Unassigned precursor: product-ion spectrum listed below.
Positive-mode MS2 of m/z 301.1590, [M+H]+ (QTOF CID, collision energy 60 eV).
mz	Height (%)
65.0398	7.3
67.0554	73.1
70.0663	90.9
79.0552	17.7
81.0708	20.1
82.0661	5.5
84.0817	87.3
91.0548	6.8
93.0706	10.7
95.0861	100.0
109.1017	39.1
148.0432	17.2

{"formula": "C14H24N2O3S", "smiles": "C1(CC(=O)N2CCCC2CS(N)(=O)=O)CC2CCC1C2", "name": "[1-(2-{bicyclo[2.2.1]heptan-2-yl}acetyl)pyrrolidin-2-yl]methanesulfonamide"}
